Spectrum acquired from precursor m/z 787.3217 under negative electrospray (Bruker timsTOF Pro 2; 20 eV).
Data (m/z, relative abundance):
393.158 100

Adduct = [2M-H]-
Neutral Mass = 394.1641
Formula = C21H22N4O4
